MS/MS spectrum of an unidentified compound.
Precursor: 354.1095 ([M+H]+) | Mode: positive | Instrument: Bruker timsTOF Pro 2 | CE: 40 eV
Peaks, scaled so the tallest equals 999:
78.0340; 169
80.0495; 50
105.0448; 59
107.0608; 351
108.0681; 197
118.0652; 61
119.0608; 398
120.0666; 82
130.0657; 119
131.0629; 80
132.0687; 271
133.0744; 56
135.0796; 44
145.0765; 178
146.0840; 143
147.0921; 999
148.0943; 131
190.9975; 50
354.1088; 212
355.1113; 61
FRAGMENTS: 147.0921 C9H11N2+, 146.0840 C9H10N2+, 145.0765 C9H9N2+, 132.0687 C8H8N2+, 119.0608 C7H7N2+, 108.0681 C6H8N2+, 107.0608 C6H7N2+, 78.0340 C5H4N+
FORMULA: C16H17F2N3O2S
RDBE: 9
GROUPS: aniline nitrogen, sulfonamide, benzene ring, pyridine, pyrrolidine, aryl fluoride
SMILES: Cc1cc(S(=O)(=O)NC2CCN(c3ccccn3)C2)c(F)cc1F
